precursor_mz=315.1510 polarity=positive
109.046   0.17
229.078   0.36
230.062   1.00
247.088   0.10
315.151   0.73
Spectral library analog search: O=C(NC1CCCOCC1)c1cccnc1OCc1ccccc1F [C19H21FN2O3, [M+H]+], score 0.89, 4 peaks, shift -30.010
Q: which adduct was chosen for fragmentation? [M+H]+
Formula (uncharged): C18H19FN2O2
Which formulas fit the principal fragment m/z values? 247.088 C13H12FN2O2+, 230.062 C13H9FNO2+, 229.078 C13H10FN2O+, 109.046 C7H6F+
Can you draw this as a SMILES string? O=C(NC1CCCC1)c1cccnc1OCc1ccccc1F
Which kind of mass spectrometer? Bruker timsTOF Pro 2
Energy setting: 20 eV
Collision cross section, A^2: 175.5
